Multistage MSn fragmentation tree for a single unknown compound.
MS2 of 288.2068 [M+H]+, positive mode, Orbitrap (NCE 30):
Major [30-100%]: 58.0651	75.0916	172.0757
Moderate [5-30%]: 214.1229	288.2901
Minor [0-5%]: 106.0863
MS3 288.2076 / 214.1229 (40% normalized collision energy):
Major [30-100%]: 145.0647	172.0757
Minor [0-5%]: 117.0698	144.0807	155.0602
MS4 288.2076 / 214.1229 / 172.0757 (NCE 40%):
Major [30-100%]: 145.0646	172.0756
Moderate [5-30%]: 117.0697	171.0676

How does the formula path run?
C17H26N3O+, minus C3H10N2 gives C14H16NO+, minus C3H6 gives C11H10NO+
Molecular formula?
C17H25N3O
Structure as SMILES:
CC(C)Oc1ccc(-c2c[nH]cc2CN(C)CCN)cc1
